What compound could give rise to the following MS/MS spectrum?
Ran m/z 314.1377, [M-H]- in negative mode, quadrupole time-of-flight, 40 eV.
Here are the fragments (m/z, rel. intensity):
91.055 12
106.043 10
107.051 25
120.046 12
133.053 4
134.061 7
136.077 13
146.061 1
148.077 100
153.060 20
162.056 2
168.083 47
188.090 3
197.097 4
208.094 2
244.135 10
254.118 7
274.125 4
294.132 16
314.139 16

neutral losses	FH (hydrogen fluoride) to 294.132
formula	C16H20F3NO2
groups	amide, phenol, benzene ring, trifluoromethyl
smiles	CN(Cc1cccc(O)c1)C(=O)C1CCCCC1C(F)(F)F
